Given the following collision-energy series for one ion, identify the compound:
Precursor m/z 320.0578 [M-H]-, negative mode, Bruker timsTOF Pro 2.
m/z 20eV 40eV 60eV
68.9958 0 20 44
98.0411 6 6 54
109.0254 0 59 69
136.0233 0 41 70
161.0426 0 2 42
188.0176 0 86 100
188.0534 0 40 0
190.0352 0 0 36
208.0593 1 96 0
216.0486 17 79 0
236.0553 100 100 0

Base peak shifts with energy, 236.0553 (C12H11FNOS-) first, then 188.0176 (C10H6NOS-) at the top of the ramp.
{"fragments": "236.0553 C12H11FNOS-; 216.0486 C12H10NOS-; 188.0534 C11H10NS-; 188.0176 C10H6NOS-; 109.0254 C4H4F3-; 68.9958 CF3-", "formula": "C13H14F3NO3S", "smiles": "Cc1scc(C(=O)N2CCC(C(=O)O)(C(F)(F)F)C2)c1C", "name": "1-(4,5-dimethylthiophene-3-carbonyl)-3-(trifluoromethyl)pyrrolidine-3-carboxylic acid"}
